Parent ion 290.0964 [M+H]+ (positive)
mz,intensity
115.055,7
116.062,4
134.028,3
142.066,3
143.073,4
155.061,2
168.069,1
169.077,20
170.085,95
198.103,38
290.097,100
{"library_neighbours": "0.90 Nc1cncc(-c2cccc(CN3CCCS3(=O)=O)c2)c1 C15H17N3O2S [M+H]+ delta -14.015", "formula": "C14H15N3O2S", "fragments": "198.103 C12H12N3+; 170.085 C11H10N2+; 169.077 C11H9N2+; 143.073 C10H9N+; 116.062 C9H8+; 115.055 C9H7+", "smiles": "O=S1(=O)CCCN1Cc1cccc(-c2cncnc2)c1", "instrument": "Bruker timsTOF Pro 2", "collision_energy": "stepped 20/40/60 eV", "ccs": "166.6"}
